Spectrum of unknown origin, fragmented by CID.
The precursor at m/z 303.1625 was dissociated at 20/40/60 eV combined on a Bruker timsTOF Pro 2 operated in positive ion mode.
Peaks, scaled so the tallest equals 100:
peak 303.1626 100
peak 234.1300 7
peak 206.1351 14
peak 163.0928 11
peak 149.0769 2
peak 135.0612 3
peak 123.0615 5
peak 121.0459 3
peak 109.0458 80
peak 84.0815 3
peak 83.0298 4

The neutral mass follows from [M+H]+ as 303.1625 - 1.0073 = 302.1552 Da.
formula_candidates=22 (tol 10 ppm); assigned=C16H19FN4O; error=+3.1 ppm; rdbe=9
Sub-formulas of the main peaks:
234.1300 C14H17FNO+, loss of C2H3N3
206.1351 C13H17FN+, loss of C3H3N3O
163.0928 C11H12F+, loss of C5H8N4O
123.0615 C8H8F+, loss of C8H12N4O
121.0459 C8H6F+, loss of C8H14N4O
109.0458 C7H6F+, loss of C9H14N4O; fluorobenzyl
Bond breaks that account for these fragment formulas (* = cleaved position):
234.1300 *C(C)C(=O)NCC1(c2ccc(F)cc2)CCC1
163.0928 *CC1(c2ccc(F)cc2)CCC1
Conclusion: N-{[1-(4-fluorophenyl)cyclobutyl]methyl}-2-(1H-1,2,4-triazol-1-yl)propanamide, C16H19FN4O, CC(C(=O)NCC1(c2ccc(F)cc2)CCC1)n1cncn1.
